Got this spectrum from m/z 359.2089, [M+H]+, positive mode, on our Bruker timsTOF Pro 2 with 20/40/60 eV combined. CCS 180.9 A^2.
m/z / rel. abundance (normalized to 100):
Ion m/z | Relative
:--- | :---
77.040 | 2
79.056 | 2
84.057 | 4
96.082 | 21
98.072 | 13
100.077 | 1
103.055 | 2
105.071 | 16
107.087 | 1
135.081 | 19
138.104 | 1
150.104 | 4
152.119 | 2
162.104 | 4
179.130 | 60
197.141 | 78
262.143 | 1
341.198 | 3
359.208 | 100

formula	C19H26N4O3
smiles	COc1ccc(C)cc1CC(=O)N1CCCC(O)(Cc2nncn2C)C1
